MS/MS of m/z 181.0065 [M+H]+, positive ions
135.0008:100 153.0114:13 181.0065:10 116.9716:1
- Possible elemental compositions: C7H4N2O2S (-0.7 ppm), C6H6ClFO3 (+1.5 ppm), C5H6FO4P (+2.5 ppm), C7HF5 (-3.4 ppm)
- what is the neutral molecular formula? C7H4N2O2S
- Ion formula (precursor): C7H5N2O2S+
- Interpreted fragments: 153.0114 C6H5N2OS+, 135.0008 C6H3N2S+
- Give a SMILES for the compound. O=C(O)c1ncnc2sccc12
- Instrument: Orbitrap ID-X
- Which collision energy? NCE 30%
